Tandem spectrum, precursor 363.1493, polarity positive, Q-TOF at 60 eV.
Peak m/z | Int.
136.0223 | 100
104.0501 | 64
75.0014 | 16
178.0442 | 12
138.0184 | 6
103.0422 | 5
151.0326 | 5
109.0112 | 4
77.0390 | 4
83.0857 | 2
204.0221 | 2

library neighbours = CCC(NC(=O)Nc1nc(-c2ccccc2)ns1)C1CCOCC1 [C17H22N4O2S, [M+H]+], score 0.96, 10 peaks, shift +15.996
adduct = [M+H]+
formula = C17H22N4O3S
fragments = 178.0442 C8H8N3S+, 77.0390 C6H5+
groups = ester, methoxy, urea, benzene ring
smiles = CCC(CC)(CC(=O)OC)NC(=O)Nc1nc(-c2ccccc2)ns1
name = methyl 3-ethyl-3-{[(3-phenyl-1,2,4-thiadiazol-5-yl)carbamoyl]amino}pentanoate
